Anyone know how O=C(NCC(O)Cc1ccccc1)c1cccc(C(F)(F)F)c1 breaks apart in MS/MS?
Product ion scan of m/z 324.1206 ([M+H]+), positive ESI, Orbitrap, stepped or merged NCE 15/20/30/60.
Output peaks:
> 30 %:
117.0694 [C9H9+],173.0203 [C8H4F3O+],306.1103 [C17H15F3NO+]
5–30 %:
91.0536 [C7H7+],115.0534 [C9H7+],140.0301 [C7H4F2N+],145.0251 [C7H4F3+],190.0474 [C8H7F3NO+],202.0475 [C9H7F3NO+],218.0777,324.1204 [C17H17F3NO2+]
≤ 5 %:
163.0356,167.0852,246.0727
